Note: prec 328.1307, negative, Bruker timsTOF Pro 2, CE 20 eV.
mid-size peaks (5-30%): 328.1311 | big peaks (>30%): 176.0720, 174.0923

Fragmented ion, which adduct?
[M-H]-
Monoisotopic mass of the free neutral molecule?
329.1376
What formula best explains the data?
C17H19N3O4
What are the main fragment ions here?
176.0720 C10H10NO2-, 174.0923 C11H12NO-
Proposed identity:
2-[4-(3-methyl-1,2,4-oxadiazol-5-yl)butanoyl]-1,2,3,4-tetrahydroisoquinoline-3-carboxylic acid
Write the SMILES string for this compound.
Cc1noc(CCCC(=O)N2Cc3ccccc3CC2C(=O)O)n1
